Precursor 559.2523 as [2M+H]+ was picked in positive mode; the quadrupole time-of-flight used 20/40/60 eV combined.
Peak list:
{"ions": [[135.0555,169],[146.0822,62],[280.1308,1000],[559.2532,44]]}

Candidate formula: C13H17N3O4
Deduced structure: Cc1ncc(C(=O)N2CCOCC2CC(=O)O)c(C)n1
Proposed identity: 2-[4-(2,4-dimethylpyrimidine-5-carbonyl)morpholin-3-yl]acetic acid
